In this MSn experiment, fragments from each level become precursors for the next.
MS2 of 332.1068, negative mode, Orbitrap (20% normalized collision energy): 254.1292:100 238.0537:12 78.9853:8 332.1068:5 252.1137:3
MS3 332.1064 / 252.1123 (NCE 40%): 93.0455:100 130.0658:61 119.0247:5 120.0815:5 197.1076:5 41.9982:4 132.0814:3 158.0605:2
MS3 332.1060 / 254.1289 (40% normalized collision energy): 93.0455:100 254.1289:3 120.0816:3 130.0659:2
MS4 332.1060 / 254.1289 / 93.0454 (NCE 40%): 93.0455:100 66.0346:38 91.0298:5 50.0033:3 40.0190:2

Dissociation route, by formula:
C16H18N3O3S-, minus CH4O2S gives C15H14N3O-
C16H18N3O3S-, minus CH2O2S gives C15H16N3O-, minus C10H11NO gives C5H5N2-
Q: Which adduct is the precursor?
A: [M-H]-
Q: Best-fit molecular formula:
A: C16H19N3O3S
Q: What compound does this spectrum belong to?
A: 2-[2,5-dimethyl(methylsulfonyl)anilino]-N-(3-pyridinyl)acetamide
Q: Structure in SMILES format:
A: Cc1ccc(C)c(N(CC(=O)Nc2cccnc2)S(C)(=O)=O)c1
